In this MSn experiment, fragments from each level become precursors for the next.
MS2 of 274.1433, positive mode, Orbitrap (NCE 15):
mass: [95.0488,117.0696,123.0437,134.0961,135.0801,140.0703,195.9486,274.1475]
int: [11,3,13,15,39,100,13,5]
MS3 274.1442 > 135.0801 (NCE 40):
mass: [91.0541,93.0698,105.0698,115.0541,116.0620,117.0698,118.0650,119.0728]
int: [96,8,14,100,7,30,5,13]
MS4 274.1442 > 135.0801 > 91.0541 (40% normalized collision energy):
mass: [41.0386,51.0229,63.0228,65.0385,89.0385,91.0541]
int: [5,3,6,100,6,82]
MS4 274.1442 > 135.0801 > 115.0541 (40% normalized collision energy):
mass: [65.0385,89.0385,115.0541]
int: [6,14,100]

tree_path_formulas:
C16H20NO3+ -(C7H9NO2)-> C9H11O+ -(C2H4O)-> C7H7+
C16H20NO3+ -(C7H9NO2)-> C9H11O+ -(H4O)-> C9H7+
1. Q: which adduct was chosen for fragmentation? [M+H]+
2. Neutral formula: C16H19NO3
3. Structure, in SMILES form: Cc1ccc(CC(=O)NC(CO)c2ccccc2C)o1
